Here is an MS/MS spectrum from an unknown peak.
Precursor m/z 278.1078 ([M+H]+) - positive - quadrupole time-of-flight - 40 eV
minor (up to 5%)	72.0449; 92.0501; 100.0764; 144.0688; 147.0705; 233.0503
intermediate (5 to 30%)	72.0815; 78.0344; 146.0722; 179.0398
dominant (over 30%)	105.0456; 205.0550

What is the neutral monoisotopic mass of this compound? 277.0997. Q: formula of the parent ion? C12H16N5OS+. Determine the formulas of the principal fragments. 205.0550 C9H9N4S+; 179.0398 C7H7N4S+; 100.0764 C5H10NO+; 78.0344 C5H4N+; 72.0815 C4H10N+. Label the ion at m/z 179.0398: C7H7N4S+. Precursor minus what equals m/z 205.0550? C3H7NO. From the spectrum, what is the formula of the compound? C12H15N5OS. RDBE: 8. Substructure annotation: amide, thioether, pyridine. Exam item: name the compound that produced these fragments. N,N-dimethyl-2-{[5-(pyridin-2-yl)-1H-1,2,4-triazol-3-yl]sulfanyl}propanamide. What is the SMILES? CC(Sc1n[nH]c(-c2ccccn2)n1)C(=O)N(C)C.
